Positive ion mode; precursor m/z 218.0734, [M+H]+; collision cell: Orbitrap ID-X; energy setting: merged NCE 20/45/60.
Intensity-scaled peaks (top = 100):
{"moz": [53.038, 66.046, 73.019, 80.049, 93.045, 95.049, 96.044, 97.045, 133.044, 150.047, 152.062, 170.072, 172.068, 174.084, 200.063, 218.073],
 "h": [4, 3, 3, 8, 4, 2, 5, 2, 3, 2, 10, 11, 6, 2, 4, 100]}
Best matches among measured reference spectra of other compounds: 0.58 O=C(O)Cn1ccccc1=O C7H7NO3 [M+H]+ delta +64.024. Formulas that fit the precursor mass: C8H9F2N3O2 (-0.7 ppm), C9H13FNO2P (-3.1 ppm), C10H13ClFNO (-3.9 ppm), C11H8FN3O (+4.5 ppm); 5 CHNOPSFCl formulas within 5 ppm. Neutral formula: C8H9F2N3O2. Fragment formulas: 200.063 C8H8F2N3O+; 172.068 C7H8F2N3+; 170.072 C7H9FN3O+; 152.062 C7H7FN3+; 53.038 C4H5+. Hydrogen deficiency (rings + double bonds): 5. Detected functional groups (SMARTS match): carboxylic acid. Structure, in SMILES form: O=C(O)C1CCc2nnc(C(F)F)n2C1. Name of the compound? 3-(difluoromethyl)-5H,6H,7H,8H-[1,2,4]triazolo[4,3-a]pyridine-6-carboxylic acid.
